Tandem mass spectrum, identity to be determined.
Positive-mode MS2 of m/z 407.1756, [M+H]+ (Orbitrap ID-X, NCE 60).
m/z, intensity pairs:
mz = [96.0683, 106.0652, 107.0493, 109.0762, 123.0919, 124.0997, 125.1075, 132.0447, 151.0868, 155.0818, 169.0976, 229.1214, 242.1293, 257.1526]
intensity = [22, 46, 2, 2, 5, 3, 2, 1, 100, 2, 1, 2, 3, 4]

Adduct [M+H]+ -> M = 407.1756 - 1.0073 = 406.1683 Da
Of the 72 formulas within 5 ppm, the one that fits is C19H26N4O4S (+2.1 ppm, RDBE 9).
How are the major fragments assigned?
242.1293 C14H16N3O+, loss of C5H11NO3S
151.0868 C8H11N2O+, loss of C11H16N2O3S
124.0997 C7H12N2+, loss of C12H15N2O4S
123.0919 C7H11N2+, loss of C12H16N2O4S
106.0652 C7H8N+, loss of C12H19N3O4S
96.0683 C5H8N2+, loss of C14H19N2O4S
Annotated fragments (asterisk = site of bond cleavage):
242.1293 *c1ccc(NC(=O)c2cc(CCC)nn2C)cc1
151.0868 *C(=O)c1cc(CCC)nn1C
124.0997 *c1cc(CCC)nn1C
123.0919 *c1cc(CCC)nn1C
It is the C19H26N4O4S compound drawn as S(=O)(=O)(Cc1ccc(NC(=O)c2cc(CCC)nn2C)cc1)N1CCOCC1.
